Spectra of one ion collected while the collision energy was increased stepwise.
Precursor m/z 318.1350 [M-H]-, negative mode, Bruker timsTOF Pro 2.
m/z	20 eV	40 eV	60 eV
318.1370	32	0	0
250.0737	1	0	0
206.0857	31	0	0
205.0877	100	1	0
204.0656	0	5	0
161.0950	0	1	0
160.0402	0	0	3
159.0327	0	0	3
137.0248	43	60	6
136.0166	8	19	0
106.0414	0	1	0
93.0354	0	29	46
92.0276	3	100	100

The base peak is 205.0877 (C12H13O3-) when the collision energy is low and 92.0276 (C6H4O-) when it is high.
Annotate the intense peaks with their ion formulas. 205.0877 C12H13O3-; 93.0354 C6H5O-; 92.0276 C6H4O-. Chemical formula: C17H21NO5. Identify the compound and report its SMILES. c1c(OCC=C(C)C)cccc1C(=O)N1CCOCC1C(=O)O.
